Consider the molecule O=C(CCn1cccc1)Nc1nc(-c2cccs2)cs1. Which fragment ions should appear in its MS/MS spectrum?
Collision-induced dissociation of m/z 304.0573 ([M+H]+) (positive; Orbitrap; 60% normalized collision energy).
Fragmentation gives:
68.0491 (3, C4H6N+), 80.0490 (79, C5H6N+), 97.0102 (18), 122.0596 (13, C7H8NO+), 140.9823 (38), 155.9932 (16), 183.0042 (100, C7H7N2S2+), 195.0043 (6, C8H7N2S2+)
